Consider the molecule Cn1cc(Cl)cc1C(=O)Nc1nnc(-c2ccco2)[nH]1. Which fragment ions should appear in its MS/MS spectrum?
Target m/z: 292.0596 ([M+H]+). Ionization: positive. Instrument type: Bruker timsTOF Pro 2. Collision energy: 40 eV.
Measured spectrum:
78.034 = 0.050 C5H4N+ / 87.000 = 0.071 / 114.011 = 0.167 C5H5ClN+ / 142.006 = 1.000 C6H5ClNO+
Collision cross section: 164.2
